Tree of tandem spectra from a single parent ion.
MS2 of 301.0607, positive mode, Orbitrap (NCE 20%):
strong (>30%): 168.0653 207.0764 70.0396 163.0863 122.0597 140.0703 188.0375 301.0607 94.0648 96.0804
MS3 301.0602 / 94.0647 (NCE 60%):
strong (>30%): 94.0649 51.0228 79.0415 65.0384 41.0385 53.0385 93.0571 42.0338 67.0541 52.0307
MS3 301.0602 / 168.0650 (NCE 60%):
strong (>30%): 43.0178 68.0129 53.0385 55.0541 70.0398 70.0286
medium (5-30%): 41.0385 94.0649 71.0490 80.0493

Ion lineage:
C10H13N4O5S+, minus C2H3N3O2S gives C8H10NO3+
Question: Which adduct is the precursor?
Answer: [M+H]+
Question: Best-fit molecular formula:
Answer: C10H12N4O5S
Question: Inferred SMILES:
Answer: O=S1(=O)C2CC(=O)N2C(C(=O)O)C1(C)Cn1ccnn1
Question: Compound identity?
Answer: Tazobactam
